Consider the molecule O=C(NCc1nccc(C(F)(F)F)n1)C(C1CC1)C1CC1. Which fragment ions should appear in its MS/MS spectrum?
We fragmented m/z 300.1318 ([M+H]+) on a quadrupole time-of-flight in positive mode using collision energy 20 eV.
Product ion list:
{95.0863, 51} C7H11+|{123.0814, 5} C8H11O+|{161.0332, 7} C6H4F3N2+|{178.0598, 40} C6H7F3N3+|{204.0390, 100} C7H5F3N3O+|{300.1327, 20} C14H17F3N3O+
